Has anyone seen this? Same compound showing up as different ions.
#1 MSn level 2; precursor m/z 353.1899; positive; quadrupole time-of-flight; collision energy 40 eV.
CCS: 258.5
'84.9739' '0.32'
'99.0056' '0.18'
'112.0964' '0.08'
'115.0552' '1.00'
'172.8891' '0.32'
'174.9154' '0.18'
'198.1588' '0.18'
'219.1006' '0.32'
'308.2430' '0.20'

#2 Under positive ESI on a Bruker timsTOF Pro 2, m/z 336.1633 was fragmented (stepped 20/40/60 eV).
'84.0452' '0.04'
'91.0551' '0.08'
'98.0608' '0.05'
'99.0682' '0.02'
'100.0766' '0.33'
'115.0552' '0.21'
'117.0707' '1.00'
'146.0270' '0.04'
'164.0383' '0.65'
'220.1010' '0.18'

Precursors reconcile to 335.1561 from 353.1899 as [M+NH4]+; 335.1560 from 336.1633 as [M+H]+.
- What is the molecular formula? C18H25NO3S
- Fragment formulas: from the [M+NH4]+ precursor, 115.0552 C9H7+, 84.9739 C3HOS+
- Compound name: N-cyclopropyl-N-(2,3-dihydro-1H-inden-1-yl)-2-(2-methylpropane-2-sulfonyl)acetamide
- Give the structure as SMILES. CC(C)(C)S(=O)(=O)CC(=O)N(C1CC1)C1CCc2ccccc21
